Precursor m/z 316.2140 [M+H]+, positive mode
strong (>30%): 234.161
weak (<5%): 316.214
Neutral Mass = 315.2059
Formula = C17H25N5O
Fragments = 234.161 C13H20N3O+
Rdbe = 8
Smiles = CCCc1cc(C(=O)N2CCCCC2Cn2cc(C)cn2)[nH]n1
Instrument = Bruker timsTOF Pro 2
Collision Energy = 20 eV
Ccs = 181.2
